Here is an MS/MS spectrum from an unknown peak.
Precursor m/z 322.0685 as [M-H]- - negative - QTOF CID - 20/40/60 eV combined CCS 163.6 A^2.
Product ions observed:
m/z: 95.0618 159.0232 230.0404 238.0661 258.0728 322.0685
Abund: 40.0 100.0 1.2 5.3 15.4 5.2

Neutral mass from [M-H]-: 322.0685 + 1.0073 = 323.0758 Da.
75 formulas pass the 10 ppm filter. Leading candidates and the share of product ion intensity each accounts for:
C9H9F4N7O2 +1.2 ppm, 100%
C9H18ClN7S2 +1.3 ppm, 100%
C14H17N3O2S2 -1.4 ppm, 100%
C11H15F2N3O4S +2.0 ppm, 100%
C12H8F3N7O +4.7 ppm, 100%
Same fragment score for C11H15F2N3O4S and C9H9F4N7O2; reported formula C11H15F2N3O4S (error +2.0 ppm, RDBE 5).
Assigned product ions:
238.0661 C10H12N3O2S-, loss of CH2F2O2
159.0232 C5H7N2O2S-, loss of C6H7F2NO2
95.0618 C5H7N2-, loss of C6H7F2NO4S
Here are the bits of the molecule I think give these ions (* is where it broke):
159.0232 *S(=O)(=O)c1cnn(CC)c1
95.0618 *c1cnn(CC)c1
Solution: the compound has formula C11H15F2N3O4S and SMILES CCn1cc(S(=O)(=O)N2CCC(C(=O)O)C(F)(F)C2)cn1.
